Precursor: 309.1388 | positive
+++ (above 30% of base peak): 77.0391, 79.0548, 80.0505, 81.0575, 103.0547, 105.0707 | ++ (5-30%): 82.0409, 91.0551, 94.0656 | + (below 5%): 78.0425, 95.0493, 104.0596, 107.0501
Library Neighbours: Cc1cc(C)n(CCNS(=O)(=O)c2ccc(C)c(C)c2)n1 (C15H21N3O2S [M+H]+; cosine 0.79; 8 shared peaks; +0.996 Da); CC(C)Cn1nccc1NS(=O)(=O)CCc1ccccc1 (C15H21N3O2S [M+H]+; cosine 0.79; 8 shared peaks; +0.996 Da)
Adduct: [M+H]+
Formula: C14H20N4O2S
Fragments: 105.0707 C8H9+, 103.0547 C8H7+, 77.0391 C6H5+
Rdbe: 7
Smiles: CCc1ccccc1S(=O)(=O)NCc1cn(C(C)C)nn1
Name: 2-ethyl-N-{[1-(propan-2-yl)-1H-1,2,3-triazol-4-yl]methyl}benzene-1-sulfonamide
Instrument: Bruker timsTOF Pro 2
Collision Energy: 60 eV
Ccs: 173.8
